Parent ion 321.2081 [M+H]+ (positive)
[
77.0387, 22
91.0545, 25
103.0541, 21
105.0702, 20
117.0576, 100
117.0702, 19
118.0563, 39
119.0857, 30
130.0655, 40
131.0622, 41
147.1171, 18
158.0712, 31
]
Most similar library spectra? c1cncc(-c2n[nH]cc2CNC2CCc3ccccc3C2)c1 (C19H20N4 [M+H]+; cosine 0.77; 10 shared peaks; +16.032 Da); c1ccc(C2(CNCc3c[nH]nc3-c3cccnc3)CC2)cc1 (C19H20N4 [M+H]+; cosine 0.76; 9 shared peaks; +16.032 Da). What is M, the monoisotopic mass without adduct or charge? 320.2001. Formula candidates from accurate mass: C17H25FN4O (-1.3 ppm), C20H24N4 (+2.3 ppm), C19H29ClN2 (-3.4 ppm), C17H28N4S (-8.3 ppm); 18 CHNOPSFCl formulas within 10 ppm. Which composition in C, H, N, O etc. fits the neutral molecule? C20H24N4. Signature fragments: 91.0545 = benzyl/tropylium; 77.0387 = phenyl. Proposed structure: Cc1cc(C)c(CCNCc2c[nH]nc2-c2cccnc2)c(C)c1. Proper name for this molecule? {[3-(pyridin-3-yl)-1H-pyrazol-4-yl]methyl}[2-(2,4,6-trimethylphenyl)ethyl]amine. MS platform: Bruker timsTOF Pro 2. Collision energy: 60 eV. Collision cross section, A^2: 173.6.
